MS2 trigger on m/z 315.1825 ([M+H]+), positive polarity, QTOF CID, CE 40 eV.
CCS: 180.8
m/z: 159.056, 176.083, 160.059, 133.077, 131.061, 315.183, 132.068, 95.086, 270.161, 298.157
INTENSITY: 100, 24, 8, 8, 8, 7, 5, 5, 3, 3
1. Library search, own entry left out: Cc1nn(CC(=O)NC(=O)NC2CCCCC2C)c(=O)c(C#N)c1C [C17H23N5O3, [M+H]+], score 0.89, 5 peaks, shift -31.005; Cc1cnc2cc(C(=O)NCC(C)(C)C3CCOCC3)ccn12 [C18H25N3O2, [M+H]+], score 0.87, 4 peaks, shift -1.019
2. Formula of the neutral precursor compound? C17H22N4O2
3. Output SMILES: Cc1cnc2cc(C(=O)NCC3CCC(C(N)=O)CC3)ccn12
